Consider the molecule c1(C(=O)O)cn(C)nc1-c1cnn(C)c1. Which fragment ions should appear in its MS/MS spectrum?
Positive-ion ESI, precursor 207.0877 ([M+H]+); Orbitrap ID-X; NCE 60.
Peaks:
++, 5-30%: 65.038, 121.039, 135.055, 174.053, 189.077
+++, >30%: 42.034, 120.055, 148.050
